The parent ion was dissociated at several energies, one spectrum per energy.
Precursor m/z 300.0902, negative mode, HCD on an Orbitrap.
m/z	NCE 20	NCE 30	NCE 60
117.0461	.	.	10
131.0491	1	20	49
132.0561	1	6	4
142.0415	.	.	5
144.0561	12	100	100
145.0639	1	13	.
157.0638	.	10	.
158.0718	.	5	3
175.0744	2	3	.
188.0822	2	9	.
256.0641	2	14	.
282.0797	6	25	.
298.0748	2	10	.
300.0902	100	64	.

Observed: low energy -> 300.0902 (C16H15ClN3O-) base peak; high energy -> 144.0561 (C8H6N3-) base peak.
Adduct	[M-H]-
Fragments	282.0797 C16H13ClN3-, 256.0641 C14H11ClN3-, 145.0639 C8H7N3-, 144.0561 C8H6N3-
Formula	C16H16ClN3O
Smiles	OCCNc1nc2ccccc2n1Cc1cccc(Cl)c1
